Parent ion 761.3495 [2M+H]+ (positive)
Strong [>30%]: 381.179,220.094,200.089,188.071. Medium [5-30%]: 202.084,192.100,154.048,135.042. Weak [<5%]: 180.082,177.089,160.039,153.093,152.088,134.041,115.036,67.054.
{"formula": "C20H23F3N2O2", "fragments": "381.179 C20H24F3N2O2+; 220.094 C10H13F3NO+; 202.084 C10H11F3N+; 200.089 C10H12F2NO+; 192.100 C9H13F3N+; 188.071 C11H10NO2+; 154.048 C5H7F3NO+; 135.042 C6H6F3+", "groups": "amide, benzene ring, indole, piperidine, trifluoromethyl", "smiles": "CCOc1ccc2cc(C(=O)N3CCC(C(F)(F)F)C4(CCC4)C3)[nH]c2c1", "instrument": "Bruker timsTOF Pro 2", "collision_energy": "60 eV", "ccs": "268.7"}
